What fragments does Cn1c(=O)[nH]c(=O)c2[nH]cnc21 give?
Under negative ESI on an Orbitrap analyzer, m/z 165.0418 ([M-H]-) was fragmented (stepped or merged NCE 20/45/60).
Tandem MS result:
41.998, 21 CNO-
65.998, 12
79.017, 7
94.041, 11
122.036, 26
150.018, 11 C5H2N4O2-
165.041, 100 C6H5N4O2-
